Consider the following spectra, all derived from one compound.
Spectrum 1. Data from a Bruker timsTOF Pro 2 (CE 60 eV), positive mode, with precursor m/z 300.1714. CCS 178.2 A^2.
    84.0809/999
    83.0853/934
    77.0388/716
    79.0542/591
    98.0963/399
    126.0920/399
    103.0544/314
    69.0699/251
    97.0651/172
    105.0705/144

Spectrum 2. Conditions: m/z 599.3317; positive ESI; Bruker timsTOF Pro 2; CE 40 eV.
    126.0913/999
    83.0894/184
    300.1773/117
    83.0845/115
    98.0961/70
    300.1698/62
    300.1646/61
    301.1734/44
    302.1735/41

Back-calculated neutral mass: 299.1641 from 300.1714 as [M+H]+, 299.1622 from 599.3317 as [2M+H]+.
Formula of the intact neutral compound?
C17H21N3O2
Write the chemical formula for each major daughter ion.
from the [M+H]+ precursor, 98.0963 C6H12N+; 84.0809 C5H10N+; 83.0853 C6H11+; 79.0542 C6H7+; 77.0388 C6H5+
Structure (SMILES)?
CCc1ccc(-c2noc(C(=O)N3CCC(C)CC3)n2)cc1
